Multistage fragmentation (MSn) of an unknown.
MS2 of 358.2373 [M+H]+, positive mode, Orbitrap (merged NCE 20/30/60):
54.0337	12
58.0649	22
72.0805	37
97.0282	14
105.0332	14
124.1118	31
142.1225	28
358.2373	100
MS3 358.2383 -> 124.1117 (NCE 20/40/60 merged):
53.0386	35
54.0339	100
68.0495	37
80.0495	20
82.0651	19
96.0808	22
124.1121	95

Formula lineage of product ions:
C22H32NO3+ -(C14H18O3)-> C8H14N+
{"formula": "C22H31NO3", "name": "oxybutynin", "smiles": "CCN(CC)CC#CCOC(=O)C(O)(c1ccccc1)C1CCCCC1"}
